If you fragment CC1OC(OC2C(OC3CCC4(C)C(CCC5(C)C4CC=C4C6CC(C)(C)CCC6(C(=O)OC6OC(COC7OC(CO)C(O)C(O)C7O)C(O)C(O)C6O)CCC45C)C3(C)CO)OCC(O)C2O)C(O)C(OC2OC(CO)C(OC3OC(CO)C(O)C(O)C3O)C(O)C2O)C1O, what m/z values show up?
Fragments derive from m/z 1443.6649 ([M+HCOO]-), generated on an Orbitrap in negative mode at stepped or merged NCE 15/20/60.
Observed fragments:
ABUNDANT (> 30 %): 71.0132 [C3H3O2-],85.0288 [C4H5O2-],89.0237 [C3H5O3-],101.0238 [C4H5O3-],113.0238 [C5H5O3-],471.3474
LESS ABUNDANT (5–30 %): 59.0133 [C2H3O2-],73.0289 [C3H5O2-],423.3243
